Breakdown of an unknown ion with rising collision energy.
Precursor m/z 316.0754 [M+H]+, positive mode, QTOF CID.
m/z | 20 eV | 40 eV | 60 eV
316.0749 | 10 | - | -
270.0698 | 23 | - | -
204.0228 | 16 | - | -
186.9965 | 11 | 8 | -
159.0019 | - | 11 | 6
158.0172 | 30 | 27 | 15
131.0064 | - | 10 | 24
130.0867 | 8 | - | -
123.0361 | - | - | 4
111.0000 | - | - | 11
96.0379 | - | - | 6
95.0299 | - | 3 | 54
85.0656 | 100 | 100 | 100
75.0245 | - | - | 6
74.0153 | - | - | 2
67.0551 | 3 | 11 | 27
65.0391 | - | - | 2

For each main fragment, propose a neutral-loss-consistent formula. 270.0698 C13H14ClFNO2+; 204.0228 C8H8ClFNO2+; 186.9965 C8H5ClFO2+; 159.0019 C7H5ClFO+; 158.0172 C7H6ClFN+; 131.0064 C6H5ClF+; 111.0000 C6H4Cl+; 95.0299 C6H4F+. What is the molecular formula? C14H15ClFNO4. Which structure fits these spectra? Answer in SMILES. O=C(NC(C(=O)O)c1ccc(Cl)c(F)c1)C1CCCCO1. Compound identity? 2-(4-chloro-3-fluorophenyl)-2-[(oxan-2-yl)formamido]acetic acid.
